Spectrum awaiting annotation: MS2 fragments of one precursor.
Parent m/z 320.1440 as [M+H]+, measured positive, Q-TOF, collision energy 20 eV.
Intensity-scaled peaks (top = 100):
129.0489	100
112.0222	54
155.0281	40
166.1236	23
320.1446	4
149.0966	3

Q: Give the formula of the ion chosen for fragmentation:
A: C16H22N3O2S+
Q: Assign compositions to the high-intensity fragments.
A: 155.0281 C6H7N2OS+, 129.0489 C5H9N2S+, 112.0222 C5H6NS+
Q: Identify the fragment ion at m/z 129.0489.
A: C5H9N2S+
Q: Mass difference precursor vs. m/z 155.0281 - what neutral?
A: C10H15NO
Q: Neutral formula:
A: C16H21N3O2S
Q: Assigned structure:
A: C(=O)(NCc1nc(C)cs1)NC(C)COc1ccc(C)cc1
